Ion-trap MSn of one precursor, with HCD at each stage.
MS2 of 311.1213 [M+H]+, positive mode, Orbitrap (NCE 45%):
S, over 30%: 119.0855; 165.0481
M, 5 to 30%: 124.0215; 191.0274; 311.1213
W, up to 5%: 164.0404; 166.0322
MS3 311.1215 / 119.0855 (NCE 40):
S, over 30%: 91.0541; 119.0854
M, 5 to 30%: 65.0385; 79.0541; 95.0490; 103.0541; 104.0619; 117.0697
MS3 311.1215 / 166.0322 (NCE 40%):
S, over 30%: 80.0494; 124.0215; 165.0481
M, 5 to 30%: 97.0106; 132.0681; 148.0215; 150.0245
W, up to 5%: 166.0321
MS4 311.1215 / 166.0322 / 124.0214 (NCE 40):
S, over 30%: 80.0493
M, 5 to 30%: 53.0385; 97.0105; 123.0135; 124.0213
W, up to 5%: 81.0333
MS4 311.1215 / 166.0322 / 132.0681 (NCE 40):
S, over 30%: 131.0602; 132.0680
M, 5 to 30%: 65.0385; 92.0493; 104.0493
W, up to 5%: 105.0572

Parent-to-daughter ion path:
C18H19N2OS+, minus C9H8N2OS gives C9H11+
Deduce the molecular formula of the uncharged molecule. C18H18N2OS. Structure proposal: Cc1ccc(CC(=O)Nc2ccc3sc(C)nc3c2)c(C)c1.
